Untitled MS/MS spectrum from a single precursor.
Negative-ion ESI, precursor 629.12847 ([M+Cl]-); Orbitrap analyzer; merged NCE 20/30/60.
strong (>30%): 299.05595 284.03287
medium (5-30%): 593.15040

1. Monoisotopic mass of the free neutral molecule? 594.1585
2. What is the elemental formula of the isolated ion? C27H30ClO15-
3. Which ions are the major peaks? 593.15040 C27H29O15-; 299.05595 C16H11O6-; 284.03287 C15H8O6-
4. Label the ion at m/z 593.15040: C27H29O15-
5. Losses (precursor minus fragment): ClH (hydrogen chloride) to 593.15040
6. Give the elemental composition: C27H30O15
7. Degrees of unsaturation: 13
8. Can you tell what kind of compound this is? Phenylpropanoids and polyketides > Flavonoids
9. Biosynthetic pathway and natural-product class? Shikimates and Phenylpropanoids; Flavonoids
10. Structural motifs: phenol, alcohol, methoxy, glycoside, benzene ring
11. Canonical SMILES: COc1cc(-c2cc(=O)c3c(O)cc(OC4OC(CO)C(O)C(O)C4OC4OCC(O)(CO)C4O)cc3o2)ccc1O
12. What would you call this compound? 3'-Methoxyapiin
13. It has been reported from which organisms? Apium graveolens
